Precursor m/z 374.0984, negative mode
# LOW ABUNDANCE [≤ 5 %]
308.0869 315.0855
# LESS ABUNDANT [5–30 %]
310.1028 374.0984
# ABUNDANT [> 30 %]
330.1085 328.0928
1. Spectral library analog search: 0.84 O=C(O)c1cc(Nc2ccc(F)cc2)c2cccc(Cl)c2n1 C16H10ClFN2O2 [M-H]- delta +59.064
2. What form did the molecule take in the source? [M-H]-
3. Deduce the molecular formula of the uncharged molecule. C23H15F2NO2
4. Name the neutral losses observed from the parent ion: CO2 (carbon dioxide) to 330.1085; CH2O2 (formic acid (or H2O + CO)) to 328.0928
5. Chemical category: Phenylquinolines
6. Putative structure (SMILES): Cc1c(-c2ccc(-c3ccccc3F)cc2)nc2ccc(F)cc2c1C(=O)O
7. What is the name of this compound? Brequinar
8. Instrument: Orbitrap ID-X, MSn scans merged into one pseudo-MS2
9. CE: NCE 15/20/40/60 merged
